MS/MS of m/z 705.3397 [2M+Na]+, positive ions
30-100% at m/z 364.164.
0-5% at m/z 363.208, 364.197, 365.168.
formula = C19H23N3O3
fragments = 364.164 C19H23N3NaO3+
rdbe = 10
instrument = Bruker timsTOF Pro 2
collision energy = 40 eV
ccs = 265.3
